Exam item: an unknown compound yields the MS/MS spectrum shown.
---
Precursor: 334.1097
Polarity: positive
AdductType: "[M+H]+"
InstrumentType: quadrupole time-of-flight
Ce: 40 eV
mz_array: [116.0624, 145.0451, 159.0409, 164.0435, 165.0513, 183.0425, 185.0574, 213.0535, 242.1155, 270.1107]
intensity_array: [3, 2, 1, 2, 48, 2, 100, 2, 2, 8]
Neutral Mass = 333.1010
Precursor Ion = C15H19F3NO2S+
Fragments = 270.1107 C14H15F3NO+; 185.0574 C10H8F3+; 165.0513 C10H7F2+
Formula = C15H18F3NO2S
Rdbe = 6
Groups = amide, benzene ring, trifluoromethyl
Smiles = FC(F)(F)c1cccc(C2(C(=O)NCC(C)S(C)=O)CC2)c1
